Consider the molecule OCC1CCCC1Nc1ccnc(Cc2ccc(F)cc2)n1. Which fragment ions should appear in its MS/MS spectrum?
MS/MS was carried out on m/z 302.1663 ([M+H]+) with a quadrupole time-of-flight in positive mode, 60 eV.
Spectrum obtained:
69.0460 117
77.0394 27
79.0557 88
81.0459 198
81.0711 64
83.0306 29
108.0565 78
109.0454 999
136.0564 39
183.0805 25
184.0881 51
187.0672 38
204.0940 381
Ion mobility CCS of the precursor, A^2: 176.6
